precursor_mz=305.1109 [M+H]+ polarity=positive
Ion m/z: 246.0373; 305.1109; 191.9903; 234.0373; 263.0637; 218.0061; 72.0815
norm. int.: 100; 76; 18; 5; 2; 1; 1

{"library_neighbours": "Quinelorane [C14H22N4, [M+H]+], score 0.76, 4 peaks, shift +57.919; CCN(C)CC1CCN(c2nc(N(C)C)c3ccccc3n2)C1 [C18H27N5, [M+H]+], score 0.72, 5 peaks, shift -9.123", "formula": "C11H20N4O2S2", "rdbe": "4", "smiles": "CC(C)NC1CCN(c2ncc(S(N)(=O)=O)s2)CC1", "instrument": "Bruker timsTOF Pro 2", "collision_energy": "20 eV"}
